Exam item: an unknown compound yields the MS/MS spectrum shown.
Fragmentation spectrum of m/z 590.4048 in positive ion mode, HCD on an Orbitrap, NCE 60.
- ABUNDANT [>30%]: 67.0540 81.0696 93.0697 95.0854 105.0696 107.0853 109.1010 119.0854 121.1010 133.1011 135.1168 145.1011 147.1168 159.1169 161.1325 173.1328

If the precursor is [M+NH4]+, then M = 590.4048 - 18.0338 = 572.3710 Da.
88 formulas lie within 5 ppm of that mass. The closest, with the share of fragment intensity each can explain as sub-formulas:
C35H51ClF2N2 +0.2 ppm, 100%
C34H52O7 -0.6 ppm, 100%
C31H44N10O +1.8 ppm, 100%
C35H56O2S2 -2.1 ppm, 100%
C33H55F3S2 +2.2 ppm, 100%
Tie-break: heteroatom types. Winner C34H52O7 (-0.6 ppm, RDBE 9); runner-up C31H44N10O needs more element kinds.
Taking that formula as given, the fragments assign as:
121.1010 C9H13+, loss of C25H43NO7
119.0854 C9H11+, loss of C25H45NO7
107.0853 C8H11+, loss of C26H45NO7
95.0854 C7H11+, loss of C27H45NO7
93.0697 C7H9+, loss of C27H47NO7
Biosynthetic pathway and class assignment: Terpenoids > Triterpenoids
So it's C=C(CCC(C)C1CCC2(C)C3=C(CC(O)C12C)C1(C)CCC(OC(=O)CC(=O)O)C(C)(C)C1CC3)C(C)C(=O)O, which fits C34H52O7.
